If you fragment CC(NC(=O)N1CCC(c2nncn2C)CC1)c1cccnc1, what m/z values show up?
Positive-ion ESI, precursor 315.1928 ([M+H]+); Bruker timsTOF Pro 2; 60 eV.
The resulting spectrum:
106.066 466 C7H8N+
108.058 324 C5H6N3+
122.072 869 C6H8N3+
123.080 626
134.072 327 C7H8N3+
136.088 285 C7H10N3+
150.104 999 C8H12N3+
193.109 541 C9H13N4O+
